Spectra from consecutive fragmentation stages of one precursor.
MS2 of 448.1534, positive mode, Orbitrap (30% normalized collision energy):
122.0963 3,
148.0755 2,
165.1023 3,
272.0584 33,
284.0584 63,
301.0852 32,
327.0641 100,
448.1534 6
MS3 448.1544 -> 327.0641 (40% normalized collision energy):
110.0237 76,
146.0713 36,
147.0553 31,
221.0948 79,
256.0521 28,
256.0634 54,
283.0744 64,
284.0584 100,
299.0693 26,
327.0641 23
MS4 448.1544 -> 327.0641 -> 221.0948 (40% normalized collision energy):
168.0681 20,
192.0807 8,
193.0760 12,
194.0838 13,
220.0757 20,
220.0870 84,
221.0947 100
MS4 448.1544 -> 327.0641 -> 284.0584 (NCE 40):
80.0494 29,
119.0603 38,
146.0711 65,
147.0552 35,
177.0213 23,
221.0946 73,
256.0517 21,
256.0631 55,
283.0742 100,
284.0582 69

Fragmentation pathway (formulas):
C24H23ClN5O2+ -(C8H11N)-> C16H12ClN4O2+ -(C2HClNO2)-> C14H11N3+
C24H23ClN5O2+ -(C8H11N)-> C16H12ClN4O2+ -(CHNO)-> C15H11ClN3O+
{"adduct": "[M+H]+", "formula": "C24H22ClN5O2", "smiles": "CCc1ccc(NC(=O)N2CCc3nc4cc(-c5ccccc5Cl)[nH]n4c(=O)c3C2)cc1"}
